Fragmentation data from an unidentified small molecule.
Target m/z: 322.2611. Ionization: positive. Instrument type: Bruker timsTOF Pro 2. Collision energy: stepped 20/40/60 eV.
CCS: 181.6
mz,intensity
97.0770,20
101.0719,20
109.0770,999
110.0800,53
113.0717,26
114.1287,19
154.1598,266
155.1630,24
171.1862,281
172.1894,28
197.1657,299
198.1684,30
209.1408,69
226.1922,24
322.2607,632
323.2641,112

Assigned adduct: [M+H]+. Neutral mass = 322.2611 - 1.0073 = 321.2538 Da.
There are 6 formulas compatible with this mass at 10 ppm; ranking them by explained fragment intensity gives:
C17H31N5O +3.0 ppm, 89%
C15H36N3O2P -2.1 ppm, 29%
C14H32FN5O2 -0.6 ppm, 26%
C17H31N5O (+3.0 ppm, RDBE 5) gives the best fit to the product ions.
Explained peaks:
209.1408 C10H17N4O+, loss of C7H15N
197.1657 C11H21N2O+, loss of C6H11N3
171.1862 C10H23N2+, loss of C7H9N3O
154.1598 C10H20N+, loss of C7H12N4O
109.0770 C6H9N2+, loss of C11H23N3O
Parts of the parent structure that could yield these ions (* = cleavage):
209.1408 *CC(C)NC(=O)NCc1cnn(C)c1C
197.1657 *C(=O)NC(C)CN1CC(C)CC(C)C1
171.1862 *NC(C)CN1CC(C)CC(C)C1
154.1598 *C(C)CN1CC(C)CC(C)C1
With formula C17H31N5O, the structure that explains the spectrum is Cc1c(CNC(=O)NC(C)CN2CC(C)CC(C)C2)cnn1C.
